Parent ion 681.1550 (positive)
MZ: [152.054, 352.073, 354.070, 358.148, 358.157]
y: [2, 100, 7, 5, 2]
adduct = [2M+Na]+
neutral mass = 329.0834
formula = C16H15N3O3S
fragments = 352.073 C16H15N3NaO3S+
instrument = Bruker timsTOF Pro 2
collision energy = 20/40/60 eV combined
ccs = 261.0
